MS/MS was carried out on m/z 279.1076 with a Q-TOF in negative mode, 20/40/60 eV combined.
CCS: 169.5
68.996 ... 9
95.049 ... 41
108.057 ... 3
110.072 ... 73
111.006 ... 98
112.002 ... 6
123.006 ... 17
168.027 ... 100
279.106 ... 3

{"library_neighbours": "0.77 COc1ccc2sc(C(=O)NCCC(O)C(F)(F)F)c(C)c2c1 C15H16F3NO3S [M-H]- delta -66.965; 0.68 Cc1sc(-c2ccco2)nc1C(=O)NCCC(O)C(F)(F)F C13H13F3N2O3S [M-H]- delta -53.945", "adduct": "[M-H]-", "candidate_formulas": "C10H15F3N4O2 (+0.6 ppm), C7H17ClN8O2 (-5.1 ppm), C13H22F2S2 (+6.3 ppm); 23 CHNOPSFCl formulas within 10 ppm", "formula": "C10H15F3N4O2", "fragments": "168.027 C5H5F3NO2-; 111.006 C3H2F3O-; 110.072 C5H8N3-; 68.996 CF3-", "rdbe": "4", "smiles": "Cc1cc(NC(=O)NCCC(O)C(F)(F)F)n(C)n1"}
